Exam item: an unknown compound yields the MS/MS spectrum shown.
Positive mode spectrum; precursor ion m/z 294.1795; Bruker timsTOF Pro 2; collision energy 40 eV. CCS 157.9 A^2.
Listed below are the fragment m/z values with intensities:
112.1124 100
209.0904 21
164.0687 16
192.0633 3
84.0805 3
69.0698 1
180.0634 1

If [M+H]+ is correct, the neutral compound is 294.1795 - 1.0073 = 293.1722 Da.
Of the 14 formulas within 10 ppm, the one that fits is C13H22F3N3O (+2.5 ppm, RDBE 3).
Can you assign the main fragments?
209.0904 C8H12F3N2O+, loss of piperidine (C5H11N)
192.0633 C8H9F3NO+, loss of C5H14N2
164.0687 C7H9F3N+, loss of C6H14N2O
112.1124 C7H14N+, loss of C6H9F3N2O
Parts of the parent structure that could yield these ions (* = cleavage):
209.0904 *CCN1CC(C(N)=O)C(C(F)(F)F)C1
192.0633 *CCN1CC(C(*)=O)C(C(F)(F)F)C1
164.0687 *CCN1CC(*)C(C(F)(F)F)C1
112.1124 *CCN1CCCCC1
These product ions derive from NC(=O)C1CN(CCN2CCCCC2)CC1C(F)(F)F, molecular formula C13H22F3N3O.
